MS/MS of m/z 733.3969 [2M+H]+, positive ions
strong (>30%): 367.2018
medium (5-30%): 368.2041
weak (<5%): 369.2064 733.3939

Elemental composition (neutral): C22H26N2O3
What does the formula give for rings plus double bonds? 11
Which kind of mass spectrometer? Bruker timsTOF Pro 2
Collision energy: 20 eV
CCS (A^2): 281.4
